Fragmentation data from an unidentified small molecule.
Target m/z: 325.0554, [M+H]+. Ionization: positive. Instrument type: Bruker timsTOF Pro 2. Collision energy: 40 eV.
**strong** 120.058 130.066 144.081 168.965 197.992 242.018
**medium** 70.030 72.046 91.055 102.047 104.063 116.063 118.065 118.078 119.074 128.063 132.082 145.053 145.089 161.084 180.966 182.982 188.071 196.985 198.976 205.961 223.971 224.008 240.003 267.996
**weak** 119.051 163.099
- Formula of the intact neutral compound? C14H17BrN2O2
- Elucidated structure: O=C(NC1CC1)N1CCOC(c2ccccc2Br)C1
- Compound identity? 2-(2-bromophenyl)-N-cyclopropylmorpholine-4-carboxamide
